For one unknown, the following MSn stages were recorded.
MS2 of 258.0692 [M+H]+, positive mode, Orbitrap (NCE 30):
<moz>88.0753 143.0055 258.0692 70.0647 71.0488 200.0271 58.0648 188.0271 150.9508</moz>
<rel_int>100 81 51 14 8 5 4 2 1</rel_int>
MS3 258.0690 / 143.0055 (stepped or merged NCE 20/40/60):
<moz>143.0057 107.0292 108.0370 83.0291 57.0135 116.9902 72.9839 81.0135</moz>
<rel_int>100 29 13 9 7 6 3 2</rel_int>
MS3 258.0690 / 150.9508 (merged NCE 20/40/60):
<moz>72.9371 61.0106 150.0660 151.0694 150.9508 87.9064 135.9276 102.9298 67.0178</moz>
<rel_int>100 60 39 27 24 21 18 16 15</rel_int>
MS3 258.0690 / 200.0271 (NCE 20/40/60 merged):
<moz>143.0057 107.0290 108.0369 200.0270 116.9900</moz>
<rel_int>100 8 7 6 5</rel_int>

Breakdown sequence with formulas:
C12H14ClFNO2+, minus C5H9NO2 gives C7H5ClF+
C12H14ClFNO2+, minus C3H6O gives C9H8ClFNO+
Formula: C12H13ClFNO2. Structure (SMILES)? O=C(Cc1c(F)cccc1Cl)N1CC(CO)C1.
